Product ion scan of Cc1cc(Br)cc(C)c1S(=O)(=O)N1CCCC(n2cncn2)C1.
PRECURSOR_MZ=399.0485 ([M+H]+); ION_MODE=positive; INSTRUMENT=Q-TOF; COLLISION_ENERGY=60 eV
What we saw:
intense, >30%: 104.0629 182.9811
moderate, 5-30%: 103.0554 78.0468 82.0657 77.0389
faint, <5%: 68.0494
